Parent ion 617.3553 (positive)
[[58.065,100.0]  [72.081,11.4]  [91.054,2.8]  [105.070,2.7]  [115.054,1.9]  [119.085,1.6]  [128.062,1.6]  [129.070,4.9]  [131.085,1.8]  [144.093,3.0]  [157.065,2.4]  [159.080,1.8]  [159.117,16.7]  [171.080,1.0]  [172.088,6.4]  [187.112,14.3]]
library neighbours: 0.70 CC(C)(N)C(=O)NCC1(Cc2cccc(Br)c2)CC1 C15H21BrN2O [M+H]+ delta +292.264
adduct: [M+H]+
candidate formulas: C32H48N4O8 (+1.3 ppm), C43H49ClO (+1.3 ppm), C30H51ClF2N6OS (-3.5 ppm), C46H45F (-4.1 ppm), C32H55Cl2FN4S (-4.6 ppm); 181 CHNOPSFCl formulas within 5 ppm
formula: C32H48N4O8
diagnostic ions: 58.065 = dimethyliminium
np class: Polyketides > Macrolides
smiles: COC1C=CC=C(C)C(=O)NC2=CC(=O)C(NCCN(C)C)=C(CC(C)CC(OC)C(O)C(C)C=C(C)C1OC(N)=O)C2=O
name: alvespimycin
reported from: Trichosanthes kirilowii, Cullen corylifolium
instrument: Orbitrap ID-X, MSn scans merged into one pseudo-MS2
collision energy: stepped or merged NCE 20/30/40/60
